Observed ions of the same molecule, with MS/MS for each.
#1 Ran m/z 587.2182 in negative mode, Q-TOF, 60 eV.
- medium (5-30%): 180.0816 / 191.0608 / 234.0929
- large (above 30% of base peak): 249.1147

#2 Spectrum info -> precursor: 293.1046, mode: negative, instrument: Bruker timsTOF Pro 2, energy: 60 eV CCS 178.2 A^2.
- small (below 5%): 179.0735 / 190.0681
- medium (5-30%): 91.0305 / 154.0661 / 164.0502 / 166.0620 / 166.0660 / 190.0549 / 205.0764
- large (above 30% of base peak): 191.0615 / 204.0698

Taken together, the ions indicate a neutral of 294.1127 from 587.2182 as [2M-H]-, 294.1119 from 293.1046 as [M-H]-.
FORMULA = C16H14N4O2
FRAGMENTS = from the [2M-H]- precursor, 249.1147 C15H13N4-, 180.0816 C13H10N-
SMILES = Cc1c(C=Cc2cnnn2C)nc2ccccc2c1C(=O)O
